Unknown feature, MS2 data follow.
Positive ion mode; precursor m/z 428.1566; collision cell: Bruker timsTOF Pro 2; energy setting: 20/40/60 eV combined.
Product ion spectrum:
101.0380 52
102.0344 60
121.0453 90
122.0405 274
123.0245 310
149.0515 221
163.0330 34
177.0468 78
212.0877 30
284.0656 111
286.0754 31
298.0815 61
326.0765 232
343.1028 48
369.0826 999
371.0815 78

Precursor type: [M+H]+
Chemical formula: C21H22FN5O2S
Inferred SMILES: Cc1ccc(-n2c(SCC(=O)NC(=O)NC(C)C)nnc2-c2ccccc2F)cc1
Compound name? 1-(2-{[5-(2-fluorophenyl)-4-(4-methylphenyl)-4H-1,2,4-triazol-3-yl]sulfanyl}acetyl)-3-(propan-2-yl)urea
